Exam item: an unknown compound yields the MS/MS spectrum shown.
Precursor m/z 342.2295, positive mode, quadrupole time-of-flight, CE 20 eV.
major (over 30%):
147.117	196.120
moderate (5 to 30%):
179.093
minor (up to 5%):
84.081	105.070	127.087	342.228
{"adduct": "[M+H]+", "formula": "C19H27N5O", "smiles": "CC(C)c1ccc(C(C)NC(=O)N2CCC(n3cncn3)CC2)cc1"}
